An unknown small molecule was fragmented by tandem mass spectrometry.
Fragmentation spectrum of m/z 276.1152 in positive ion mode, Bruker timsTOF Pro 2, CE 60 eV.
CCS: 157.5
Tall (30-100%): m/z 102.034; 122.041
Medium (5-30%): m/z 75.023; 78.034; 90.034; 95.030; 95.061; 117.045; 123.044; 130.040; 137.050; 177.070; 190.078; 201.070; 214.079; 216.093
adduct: [M+H]+
neutral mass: 275.1070
precursor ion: C14H15FN3O2+
fragments: 216.093 C12H11FN3+, 214.079 C12H9FN3+, 190.078 C10H9FN3+, 130.040 C7H4N3+, 95.030 C6H4F+
formula: C14H14FN3O2
rdbe: 9
groups: ester, methoxy, benzene ring, aryl fluoride
smiles: COC(=O)C1CCc2nnc(-c3ccccc3F)n2C1
